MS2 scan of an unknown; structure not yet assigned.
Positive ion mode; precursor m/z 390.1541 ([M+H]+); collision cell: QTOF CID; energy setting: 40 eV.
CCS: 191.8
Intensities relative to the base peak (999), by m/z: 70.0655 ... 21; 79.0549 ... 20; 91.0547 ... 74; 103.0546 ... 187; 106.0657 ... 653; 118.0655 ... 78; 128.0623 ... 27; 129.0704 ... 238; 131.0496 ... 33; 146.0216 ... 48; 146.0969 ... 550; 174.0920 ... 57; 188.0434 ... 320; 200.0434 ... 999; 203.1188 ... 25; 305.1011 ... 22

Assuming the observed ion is [M+H]+, M is 390.1541 - 1.0073 = 389.1468 Da.
There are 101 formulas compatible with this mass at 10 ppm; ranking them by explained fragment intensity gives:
C15H24ClN5O5 +0.6 ppm, 100%
C14H24N5O6P +1.0 ppm, 100%
C19H18F3N5O +1.2 ppm, 100%
C17H23N7S2 +3.1 ppm, 100%
The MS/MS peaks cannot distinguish C19H18F3N5O from C17H23N7S2. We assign C19H18F3N5O (+1.2 ppm error, RDBE 12).
Observed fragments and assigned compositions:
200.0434 C8H5F3N3+, loss of C11H14N2O
188.0434 C7H5F3N3+, loss of C12H14N2O
146.0969 C10H12N+, loss of C9H7F3N4O
106.0657 C7H8N+, loss of C12H11F3N4O
103.0546 C8H7+, loss of C11H12F3N5O
Formula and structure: C19H18F3N5O; O=C(NC1CC1)C(NCc1nnc2ccc(C(F)(F)F)cn12)c1ccccc1
